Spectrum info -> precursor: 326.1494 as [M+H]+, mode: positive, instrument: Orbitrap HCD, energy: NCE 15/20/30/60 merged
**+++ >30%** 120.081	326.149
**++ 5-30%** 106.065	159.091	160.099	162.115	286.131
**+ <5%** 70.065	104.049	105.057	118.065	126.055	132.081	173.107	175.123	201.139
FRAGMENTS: 286.131 C16H18N2O3+, 162.115 C10H14N2+, 160.099 C10H12N2+, 120.081 C8H10N+, 106.065 C7H8N+
FORMULA: C18H19N3O3
GROUPS: tertiary amine, aniline nitrogen, nitrile, benzene ring, piperazine
SMILES: c1(OCC#N)coc(CN2CCN(c3ccccc3)CC2)cc1=O
